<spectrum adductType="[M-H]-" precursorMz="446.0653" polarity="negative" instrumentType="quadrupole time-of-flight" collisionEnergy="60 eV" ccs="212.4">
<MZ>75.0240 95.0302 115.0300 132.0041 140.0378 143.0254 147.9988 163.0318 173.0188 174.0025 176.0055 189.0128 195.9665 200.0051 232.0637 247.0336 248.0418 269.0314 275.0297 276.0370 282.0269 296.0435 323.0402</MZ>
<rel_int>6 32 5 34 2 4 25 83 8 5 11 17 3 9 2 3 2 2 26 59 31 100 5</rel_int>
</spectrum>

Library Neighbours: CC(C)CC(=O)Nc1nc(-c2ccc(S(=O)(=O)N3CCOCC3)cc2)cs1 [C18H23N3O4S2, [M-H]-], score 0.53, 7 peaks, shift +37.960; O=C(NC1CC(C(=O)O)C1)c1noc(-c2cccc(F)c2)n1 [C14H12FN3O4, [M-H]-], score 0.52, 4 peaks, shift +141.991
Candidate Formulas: C20H18FN3O4S2 (+0.7 ppm), C19H17N3O8S (-2.4 ppm), C19H17F4NO5S (-8.5 ppm); 317 CHNOPSFCl formulas within 10 ppm
Formula: C20H18FN3O4S2
Precursor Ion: C20H17FN3O4S2-
Smiles: O=C(Nc1nc(-c2ccc(S(=O)(=O)N3CCOCC3)cc2)cs1)c1ccccc1F
Name: 2-fluoro-N-{4-[4-(morpholine-4-sulfonyl)phenyl]-1,3-thiazol-2-yl}benzamide
